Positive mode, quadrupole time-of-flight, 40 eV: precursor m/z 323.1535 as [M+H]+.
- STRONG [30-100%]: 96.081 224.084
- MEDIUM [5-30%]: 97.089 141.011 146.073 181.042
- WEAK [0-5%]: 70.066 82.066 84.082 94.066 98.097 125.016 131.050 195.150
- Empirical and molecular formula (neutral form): C17H23ClN2O2
- Structural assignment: O=C(CN1CCC(Oc2ccccc2Cl)CC1)NCC1CC1
